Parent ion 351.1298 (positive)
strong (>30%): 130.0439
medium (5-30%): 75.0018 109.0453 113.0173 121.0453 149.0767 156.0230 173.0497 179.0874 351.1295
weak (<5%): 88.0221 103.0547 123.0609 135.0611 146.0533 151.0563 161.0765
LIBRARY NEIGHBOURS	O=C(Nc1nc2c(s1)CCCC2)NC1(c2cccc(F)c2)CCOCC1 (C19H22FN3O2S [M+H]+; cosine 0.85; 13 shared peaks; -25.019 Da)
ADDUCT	[M+H]+
FORMULA	C16H19FN4O2S
GROUPS	urea; benzene ring; aryl fluoride
SMILES	c1cc(F)ccc1C1(NC(=O)Nc2nnc(CC)s2)CCOCC1
NAME	3-(5-ethyl-1,3,4-thiadiazol-2-yl)-1-[4-(4-fluorophenyl)oxan-4-yl]urea
INSTRUMENT	Bruker timsTOF Pro 2
COLLISION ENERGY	20/40/60 eV combined
CCS	183.6
